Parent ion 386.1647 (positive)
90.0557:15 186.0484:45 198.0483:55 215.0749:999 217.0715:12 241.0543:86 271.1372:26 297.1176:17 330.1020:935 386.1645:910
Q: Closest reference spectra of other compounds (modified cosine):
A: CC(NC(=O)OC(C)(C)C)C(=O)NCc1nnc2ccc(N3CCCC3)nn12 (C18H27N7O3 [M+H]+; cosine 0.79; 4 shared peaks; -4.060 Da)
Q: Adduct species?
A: [M+H]+
Q: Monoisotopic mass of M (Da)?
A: 385.1568
Q: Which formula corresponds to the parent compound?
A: C18H25ClFN3O3
Q: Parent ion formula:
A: C18H26ClFN3O3+
Q: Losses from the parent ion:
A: C4H8 (butene) to 330.1020
Q: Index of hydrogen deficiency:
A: 7
Q: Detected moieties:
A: carboxylic acid, tertiary amine, urea, benzene ring, pyrrolidine, aryl fluoride, aryl chloride
Q: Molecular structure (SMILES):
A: CC(C)(C)N1CCC(NC(=O)NCCC(=O)O)C1c1ccc(Cl)c(F)c1
Q: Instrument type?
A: Bruker timsTOF Pro 2
Q: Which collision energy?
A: 20 eV
Q: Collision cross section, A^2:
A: 191.0
